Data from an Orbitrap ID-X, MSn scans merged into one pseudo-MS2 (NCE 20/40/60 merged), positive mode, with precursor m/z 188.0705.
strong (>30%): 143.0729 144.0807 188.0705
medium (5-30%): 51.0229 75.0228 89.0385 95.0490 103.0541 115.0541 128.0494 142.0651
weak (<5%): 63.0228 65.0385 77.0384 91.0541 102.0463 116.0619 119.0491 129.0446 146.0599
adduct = [M+H]+
formula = C11H9NO2
neutral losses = CO2 (carbon dioxide) to 144.0807; CH2O2 (formic acid (or H2O + CO)) to 142.0651
smiles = Cc1ccc2cc(C(=O)O)ccc2n1
name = 2-methylquinoline-6-carboxylic acid
